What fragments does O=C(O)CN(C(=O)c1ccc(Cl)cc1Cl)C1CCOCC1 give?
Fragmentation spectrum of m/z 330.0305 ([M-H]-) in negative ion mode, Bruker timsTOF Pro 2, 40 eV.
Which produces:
[113.005  24%; 144.962  100% C6H3Cl2-; 154.045  13%; 164.999  21% C8H4ClNO-; 200.976  8%]
CCS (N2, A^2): 174.8
